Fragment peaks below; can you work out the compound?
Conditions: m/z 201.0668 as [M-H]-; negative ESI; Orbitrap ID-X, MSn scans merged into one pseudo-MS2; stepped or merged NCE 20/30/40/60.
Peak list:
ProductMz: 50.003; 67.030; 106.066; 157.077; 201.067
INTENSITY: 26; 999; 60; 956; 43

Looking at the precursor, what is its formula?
C11H9N2O2-
Determine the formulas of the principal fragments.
157.077 C10H9N2-; 67.030 C3H3N2-
Identify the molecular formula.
C11H10N2O2
What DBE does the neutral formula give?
8
Which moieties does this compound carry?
carboxylic acid, benzene ring, imidazole
Annotated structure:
Cc1cc(-n2ccnc2)ccc1C(=O)O
